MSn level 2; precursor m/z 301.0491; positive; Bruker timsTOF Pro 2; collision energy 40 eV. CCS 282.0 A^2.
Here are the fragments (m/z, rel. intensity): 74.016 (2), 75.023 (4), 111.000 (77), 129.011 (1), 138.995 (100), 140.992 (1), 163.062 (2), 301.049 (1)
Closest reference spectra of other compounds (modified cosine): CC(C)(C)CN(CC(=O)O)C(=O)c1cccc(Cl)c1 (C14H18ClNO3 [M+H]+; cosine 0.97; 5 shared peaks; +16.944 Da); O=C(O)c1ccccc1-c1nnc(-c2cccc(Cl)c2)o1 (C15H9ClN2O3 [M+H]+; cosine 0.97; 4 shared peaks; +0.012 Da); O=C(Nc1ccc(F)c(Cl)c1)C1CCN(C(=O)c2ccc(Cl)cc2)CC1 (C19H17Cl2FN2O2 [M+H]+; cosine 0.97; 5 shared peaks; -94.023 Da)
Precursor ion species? [M+H]+
Formula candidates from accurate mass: C14H9ClN4O2 (+1.4 ppm), C17H13FS2 (-8.2 ppm), C11H12F4O3S (-8.3 ppm); 72 CHNOPSFCl formulas within 10 ppm
Suggest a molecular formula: C14H9ClN4O2
Elucidated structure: C(=O)(Oc1ccc(-n2cnnn2)cc1)c1cccc(Cl)c1
